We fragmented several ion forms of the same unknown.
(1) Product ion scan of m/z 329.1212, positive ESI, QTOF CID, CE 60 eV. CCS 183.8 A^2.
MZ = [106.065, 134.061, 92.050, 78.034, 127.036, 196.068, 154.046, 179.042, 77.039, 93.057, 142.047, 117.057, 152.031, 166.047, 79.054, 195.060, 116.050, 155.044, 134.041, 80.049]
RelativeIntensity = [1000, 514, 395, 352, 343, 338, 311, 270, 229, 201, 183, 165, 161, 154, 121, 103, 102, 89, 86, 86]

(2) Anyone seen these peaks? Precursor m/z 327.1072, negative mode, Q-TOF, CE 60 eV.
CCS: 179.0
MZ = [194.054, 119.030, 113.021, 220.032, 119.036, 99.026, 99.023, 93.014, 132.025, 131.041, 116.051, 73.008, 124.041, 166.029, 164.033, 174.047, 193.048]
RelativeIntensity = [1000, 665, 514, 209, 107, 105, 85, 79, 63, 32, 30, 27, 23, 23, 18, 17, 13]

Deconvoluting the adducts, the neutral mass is 328.1139 from 329.1212 as [M+H]+; 328.1145 from 327.1072 as [M-H]-.
1. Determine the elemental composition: C17H14F2N4O
2. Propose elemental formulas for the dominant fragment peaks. from the [M+H]+ precursor, 196.068 C9H8F2N3+; 134.061 C8H8NO+; 106.065 C7H8N+; 92.050 C6H6N+; 78.034 C5H4N+
3. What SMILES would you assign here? c1ccc(F)c(F)c1-c1cc(NC(=O)CCc2cccnc2)[nH]n1
